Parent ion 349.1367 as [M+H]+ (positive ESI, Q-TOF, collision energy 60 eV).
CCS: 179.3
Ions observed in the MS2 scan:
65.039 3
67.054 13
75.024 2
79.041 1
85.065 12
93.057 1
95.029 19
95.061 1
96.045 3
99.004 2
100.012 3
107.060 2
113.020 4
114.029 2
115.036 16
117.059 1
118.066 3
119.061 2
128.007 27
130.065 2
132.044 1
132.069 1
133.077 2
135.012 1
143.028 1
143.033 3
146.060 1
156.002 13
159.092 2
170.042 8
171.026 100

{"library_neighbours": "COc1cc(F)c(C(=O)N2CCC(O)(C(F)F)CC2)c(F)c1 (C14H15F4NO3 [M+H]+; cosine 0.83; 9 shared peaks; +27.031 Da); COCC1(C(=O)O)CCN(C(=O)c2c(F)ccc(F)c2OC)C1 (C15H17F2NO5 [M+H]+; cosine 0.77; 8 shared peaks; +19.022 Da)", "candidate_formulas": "C18H18F2N2O3 (+2.5 ppm), C23H21ClO (+3.8 ppm), C11H21N6O5P (-4.8 ppm), C15H20ClF3N4 (-9.9 ppm); 83 CHNOPSFCl formulas within 10 ppm", "formula": "C18H18F2N2O3", "smiles": "COc1cc(F)c(C(=O)N(CC2CCCO2)c2ccncc2)c(F)c1", "name": "2,6-difluoro-4-methoxy-N-[(oxolan-2-yl)methyl]-N-(pyridin-4-yl)benzamide"}
